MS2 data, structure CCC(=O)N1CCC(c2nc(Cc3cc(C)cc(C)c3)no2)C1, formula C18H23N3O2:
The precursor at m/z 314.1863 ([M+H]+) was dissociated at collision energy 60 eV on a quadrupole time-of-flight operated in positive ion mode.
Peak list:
strong (>30%): 91.055 [C7H7+] 119.086 [C9H11+] 146.085 [C9H10N2+]
medium (5-30%): 103.055 [C8H7+] 104.062 [C8H8+] 117.070 [C9H9+] 130.066
